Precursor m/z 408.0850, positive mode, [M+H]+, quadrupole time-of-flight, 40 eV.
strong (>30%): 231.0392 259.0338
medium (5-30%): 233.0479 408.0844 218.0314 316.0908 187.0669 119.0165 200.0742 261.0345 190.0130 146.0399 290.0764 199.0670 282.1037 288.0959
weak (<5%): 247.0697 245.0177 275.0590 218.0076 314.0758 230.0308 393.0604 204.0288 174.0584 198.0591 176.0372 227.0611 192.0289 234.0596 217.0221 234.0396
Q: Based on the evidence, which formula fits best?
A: C18H18FN3O3S2
Q: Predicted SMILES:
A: Cc1nn(-c2ccc(F)cc2)c2sc(C(=O)N(C)C3CCS(=O)(=O)C3)cc12
